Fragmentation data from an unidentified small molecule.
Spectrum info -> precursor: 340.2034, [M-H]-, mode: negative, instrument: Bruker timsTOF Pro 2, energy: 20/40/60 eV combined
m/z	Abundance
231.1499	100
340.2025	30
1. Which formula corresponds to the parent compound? C20H27N3O2
2. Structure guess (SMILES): c1(C)noc(C)c1CNC(=O)CNC1(c2cccc(C)c2)CCCC1
3. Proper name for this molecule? N-[(3,5-dimethyl-1,2-oxazol-4-yl)methyl]-2-{[1-(3-methylphenyl)cyclopentyl]amino}acetamide
